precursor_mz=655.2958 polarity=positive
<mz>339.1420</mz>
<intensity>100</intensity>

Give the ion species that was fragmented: [2M+Na]+. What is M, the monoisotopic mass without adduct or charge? 316.1535. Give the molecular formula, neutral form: C16H20N4O3. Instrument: Bruker timsTOF Pro 2. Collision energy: 40 eV. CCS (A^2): 243.9.
